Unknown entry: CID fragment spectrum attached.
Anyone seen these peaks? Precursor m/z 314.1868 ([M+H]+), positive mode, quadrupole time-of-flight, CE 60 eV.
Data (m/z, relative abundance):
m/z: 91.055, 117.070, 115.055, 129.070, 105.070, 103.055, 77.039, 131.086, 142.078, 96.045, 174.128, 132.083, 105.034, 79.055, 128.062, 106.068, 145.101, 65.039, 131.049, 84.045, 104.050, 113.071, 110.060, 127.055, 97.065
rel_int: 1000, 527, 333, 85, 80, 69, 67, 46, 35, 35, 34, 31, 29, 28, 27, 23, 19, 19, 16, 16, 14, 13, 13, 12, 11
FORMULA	C18H23N3O2
SMILES	Cc1cc(CNC(=O)N2CC(C)(C)CC2c2ccccc2)no1
NAME	4,4-dimethyl-N-[(5-methyl-1,2-oxazol-3-yl)methyl]-2-phenylpyrrolidine-1-carboxamide
